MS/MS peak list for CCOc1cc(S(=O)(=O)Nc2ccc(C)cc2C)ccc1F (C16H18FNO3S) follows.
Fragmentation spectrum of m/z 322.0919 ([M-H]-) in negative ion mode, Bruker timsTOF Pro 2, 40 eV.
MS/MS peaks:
{"mz": 110.017, "i": 56}, {"mz": 120.082, "i": 4}, {"mz": 126.013, "i": 72}, {"mz": 137.041, "i": 20}, {"mz": 139.056, "i": 22}, {"mz": 161.041, "i": 4}, {"mz": 173.979, "i": 28}, {"mz": 177.072, "i": 22}, {"mz": 187.056, "i": 4}, {"mz": 189.071, "i": 3}, {"mz": 201.072, "i": 6}, {"mz": 202.079, "i": 19}, {"mz": 203.019, "i": 9}, {"mz": 214.068, "i": 22}, {"mz": 228.084, "i": 32}, {"mz": 229.091, "i": 100}
